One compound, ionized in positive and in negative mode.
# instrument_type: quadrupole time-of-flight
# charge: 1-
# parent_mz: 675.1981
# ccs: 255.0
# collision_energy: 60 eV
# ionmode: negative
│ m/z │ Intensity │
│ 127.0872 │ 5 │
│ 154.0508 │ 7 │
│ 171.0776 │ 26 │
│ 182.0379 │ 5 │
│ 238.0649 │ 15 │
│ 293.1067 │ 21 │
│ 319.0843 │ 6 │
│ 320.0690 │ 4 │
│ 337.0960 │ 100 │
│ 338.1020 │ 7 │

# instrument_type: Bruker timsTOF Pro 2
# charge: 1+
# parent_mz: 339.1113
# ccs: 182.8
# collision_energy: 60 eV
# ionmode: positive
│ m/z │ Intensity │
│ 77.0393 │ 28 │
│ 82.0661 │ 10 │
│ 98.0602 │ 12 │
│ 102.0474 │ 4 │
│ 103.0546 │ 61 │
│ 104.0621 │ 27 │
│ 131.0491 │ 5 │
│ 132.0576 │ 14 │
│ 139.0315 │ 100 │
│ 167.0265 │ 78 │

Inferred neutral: 338.1027 from 675.1981 as [2M-H]-, 338.1040 from 339.1113 as [M+H]+
What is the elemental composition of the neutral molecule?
C16H19ClN2O4
Which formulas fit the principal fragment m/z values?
from the [M+H]+ precursor, 167.0265 C9H8ClO+, 139.0315 C8H8Cl+, 104.0621 C8H8+, 103.0546 C8H7+, 77.0393 C6H5+
Inferred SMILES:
c1c(Cl)cc(CNC(=O)C2CCC(C(=O)O)NC2)c2c1CCO2
